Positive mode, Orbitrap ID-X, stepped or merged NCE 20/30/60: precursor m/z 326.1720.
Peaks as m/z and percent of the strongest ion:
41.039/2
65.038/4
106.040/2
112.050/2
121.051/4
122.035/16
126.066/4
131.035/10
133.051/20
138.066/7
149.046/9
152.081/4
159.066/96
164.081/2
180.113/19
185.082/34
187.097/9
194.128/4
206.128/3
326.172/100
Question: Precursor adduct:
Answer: [M+H]+
Question: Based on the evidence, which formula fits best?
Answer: C16H19N7O
Question: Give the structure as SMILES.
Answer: Cn1nc(C2CCN(c3nccc(C#N)n3)CC2)n(C2CC2)c1=O
